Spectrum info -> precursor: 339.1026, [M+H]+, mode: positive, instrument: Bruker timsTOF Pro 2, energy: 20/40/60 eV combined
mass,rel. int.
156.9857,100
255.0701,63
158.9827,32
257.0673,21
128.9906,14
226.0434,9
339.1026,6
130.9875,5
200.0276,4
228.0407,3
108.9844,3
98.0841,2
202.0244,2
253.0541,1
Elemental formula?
C15H16ClFN4O2
Proposed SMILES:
Cc1nc(CN2CCN(C(=O)c3c(F)cccc3Cl)CC2)no1
